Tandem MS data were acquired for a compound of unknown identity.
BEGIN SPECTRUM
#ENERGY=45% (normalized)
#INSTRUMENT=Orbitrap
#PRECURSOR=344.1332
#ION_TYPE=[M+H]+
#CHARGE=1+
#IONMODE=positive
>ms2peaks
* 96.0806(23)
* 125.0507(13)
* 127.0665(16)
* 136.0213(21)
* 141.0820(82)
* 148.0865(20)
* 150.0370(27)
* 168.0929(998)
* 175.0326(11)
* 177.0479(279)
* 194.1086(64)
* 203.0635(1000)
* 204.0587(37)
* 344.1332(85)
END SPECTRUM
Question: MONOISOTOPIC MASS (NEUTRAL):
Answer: 343.1267
Question: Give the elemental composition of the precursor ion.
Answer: C17H19FN5S+
Question: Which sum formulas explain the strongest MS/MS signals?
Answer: 204.0587 C10H10N3S+; 203.0635 C11H11N2S+; 194.1086 C10H13FN3+; 177.0479 C9H9N2S+; 168.0929 C8H11FN3+
Question: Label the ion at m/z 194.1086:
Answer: C10H13FN3+
Question: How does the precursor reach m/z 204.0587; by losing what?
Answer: C7H9FN2
Question: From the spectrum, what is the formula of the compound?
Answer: C17H18FN5S
Question: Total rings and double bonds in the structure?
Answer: 11
Question: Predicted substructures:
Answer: aniline nitrogen, benzene ring, piperazine, thiazole, pyrimidine, aryl fluoride
Question: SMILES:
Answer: Fc1c(C)nc(C)nc1N1CCN(c2nc3ccccc3s2)CC1
